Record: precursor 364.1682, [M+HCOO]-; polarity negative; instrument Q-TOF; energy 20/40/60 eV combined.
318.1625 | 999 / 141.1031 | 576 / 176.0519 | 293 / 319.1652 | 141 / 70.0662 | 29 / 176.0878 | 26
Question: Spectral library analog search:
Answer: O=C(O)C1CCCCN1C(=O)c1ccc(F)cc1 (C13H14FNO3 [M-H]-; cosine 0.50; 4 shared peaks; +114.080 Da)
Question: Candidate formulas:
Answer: C17H22FN3O2 (+1.2 ppm), C15H27FNO3P (-4.0 ppm), C10H19F2N9O (+6.1 ppm); 21 CHNOPSFCl formulas within 10 ppm
Question: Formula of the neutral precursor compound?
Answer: C17H22FN3O2
Question: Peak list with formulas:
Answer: 318.1625 C17H21FN3O2-; 176.0519 C10H7FNO-; 141.1031 C7H13N2O-
Question: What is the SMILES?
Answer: CC(=O)N1CCCN(C(=O)NC2CC2c2cccc(F)c2)CC1
